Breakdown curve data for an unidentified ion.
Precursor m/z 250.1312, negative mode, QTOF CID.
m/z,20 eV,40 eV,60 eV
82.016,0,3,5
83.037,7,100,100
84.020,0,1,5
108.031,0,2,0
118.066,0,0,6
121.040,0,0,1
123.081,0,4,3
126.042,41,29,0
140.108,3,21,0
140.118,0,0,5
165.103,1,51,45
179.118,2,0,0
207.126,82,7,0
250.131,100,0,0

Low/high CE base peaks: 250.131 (C11H16N5O2-) / 83.037 (C2H3N4-).
Name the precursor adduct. [M-H]-
What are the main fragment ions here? 207.126 C10H15N4O-, 140.108 C8H14NO-, 126.042 C3H4N5O-, 83.037 C2H3N4-
Molecular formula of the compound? C11H17N5O2
What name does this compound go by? 4-(3-cyclopentylpropanamido)-1H-1,2,3-triazole-5-carboxamide
Structure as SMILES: NC(=O)c1n[nH]nc1NC(=O)CCC1CCCC1
